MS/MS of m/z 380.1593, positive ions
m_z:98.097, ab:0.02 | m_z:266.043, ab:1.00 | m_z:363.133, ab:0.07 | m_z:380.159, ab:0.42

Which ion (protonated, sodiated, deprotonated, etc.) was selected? [M+H]+. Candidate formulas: C9H21F4N9OS (-1.5 ppm), C12H20F3N9S (+1.5 ppm), C19H20F3N3O2 (+3.3 ppm), C13H25F4N3O3S (-8.6 ppm); 95 CHNOPSFCl formulas within 10 ppm. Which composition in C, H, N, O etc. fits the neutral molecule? C19H20F3N3O2. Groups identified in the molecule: amide; primary amine; benzene ring; pyridine; piperidine; trifluoromethyl. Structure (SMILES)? CC1CC(N)CCN1C(=O)c1ccc(Oc2ccc(C(F)(F)F)cn2)cc1. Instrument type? Bruker timsTOF Pro 2. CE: 20 eV. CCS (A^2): 194.7.
